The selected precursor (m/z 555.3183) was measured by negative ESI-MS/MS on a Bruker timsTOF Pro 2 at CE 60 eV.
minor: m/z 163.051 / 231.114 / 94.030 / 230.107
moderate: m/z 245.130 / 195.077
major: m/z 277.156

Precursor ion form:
[2M-H]-
Mass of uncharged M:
278.1630
Formula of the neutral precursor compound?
C15H22N2O3
Report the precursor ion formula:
C30H43N4O6-
Functional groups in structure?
amide; methoxy; pyridine
Enter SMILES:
COCCN(C(=O)c1cncc(O)c1)C1CCC(C)C1
